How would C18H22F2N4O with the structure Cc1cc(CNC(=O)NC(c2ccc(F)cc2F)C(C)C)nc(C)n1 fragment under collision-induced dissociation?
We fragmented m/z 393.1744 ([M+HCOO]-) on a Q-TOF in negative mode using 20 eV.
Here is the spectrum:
{"mz": [347.169, 327.163, 161.083, 393.174, 284.158],
 "relInt": [100, 30, 27, 8, 2]}
